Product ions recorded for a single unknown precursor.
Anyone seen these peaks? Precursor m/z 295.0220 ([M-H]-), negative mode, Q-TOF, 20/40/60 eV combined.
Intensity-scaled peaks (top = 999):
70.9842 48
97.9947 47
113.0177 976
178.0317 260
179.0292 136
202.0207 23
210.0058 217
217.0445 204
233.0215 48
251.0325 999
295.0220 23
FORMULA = C12H12N2O3S2
SMILES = Cc1cc(C(=O)NCc2nc(C(=O)O)cs2)c(C)s1
